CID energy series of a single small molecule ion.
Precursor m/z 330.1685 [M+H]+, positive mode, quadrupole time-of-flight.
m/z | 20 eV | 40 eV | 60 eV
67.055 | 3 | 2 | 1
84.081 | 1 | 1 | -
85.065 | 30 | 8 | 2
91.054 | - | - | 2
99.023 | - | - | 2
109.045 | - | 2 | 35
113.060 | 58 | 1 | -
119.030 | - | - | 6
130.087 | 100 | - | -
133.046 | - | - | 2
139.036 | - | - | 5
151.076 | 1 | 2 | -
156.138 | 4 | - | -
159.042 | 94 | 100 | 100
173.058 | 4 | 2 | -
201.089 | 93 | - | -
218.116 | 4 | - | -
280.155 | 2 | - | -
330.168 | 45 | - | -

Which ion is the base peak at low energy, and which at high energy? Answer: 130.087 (C6H12NO2+) and 159.042 (C8H6F3+), respectively.
{"fragments": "201.089 C11H12F3+; 159.042 C8H6F3+; 130.087 C6H12NO2+; 113.060 C6H9O2+; 109.045 C7H6F+; 85.065 C5H9O+", "formula": "C17H22F3NO2", "smiles": "C1(C(=O)NC(CCC)c2cccc(C(F)(F)F)c2)CCOCC1", "name": "N-{1-[3-(trifluoromethyl)phenyl]butyl}oxane-4-carboxamide"}
